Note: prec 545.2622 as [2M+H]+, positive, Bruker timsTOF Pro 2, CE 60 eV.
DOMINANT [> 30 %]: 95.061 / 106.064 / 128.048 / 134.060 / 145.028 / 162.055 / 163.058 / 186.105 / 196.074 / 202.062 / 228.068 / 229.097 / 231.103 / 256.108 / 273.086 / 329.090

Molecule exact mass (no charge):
272.1273
Interpreted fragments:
256.108 C14H14N3O2+, 145.028 C9H5O2+, 134.060 C8H8NO+, 106.064 C7H8N+, 95.061 C5H7N2+
Formula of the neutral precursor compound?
C14H16N4O2
How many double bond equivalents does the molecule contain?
9
functional_groups:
amide, benzene ring, pyrazole
Please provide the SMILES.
CCc1[nH]ncc1NC(=O)c1cccc(C(N)=O)c1C
Identify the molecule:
N1-(5-ethyl-1H-pyrazol-4-yl)-2-methylbenzene-1,3-dicarboxamide
